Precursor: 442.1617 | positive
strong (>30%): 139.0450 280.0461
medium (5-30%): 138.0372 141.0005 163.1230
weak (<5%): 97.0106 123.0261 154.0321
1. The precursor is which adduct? [M+H]+
2. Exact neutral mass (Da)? 441.1545
3. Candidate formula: C23H27N3O2S2
4. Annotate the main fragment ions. 280.0461 C13H14NO2S2+; 163.1230 C10H15N2+; 141.0005 C6H5O2S+; 139.0450 C7H9NS+; 138.0372 C7H8NS+
5. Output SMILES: c1(S(=O)(=O)NC(C)C(c2cccs2)N2CCN(c3ccccc3)CC2)ccccc1
6. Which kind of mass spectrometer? Orbitrap ID-X
7. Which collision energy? NCE 30
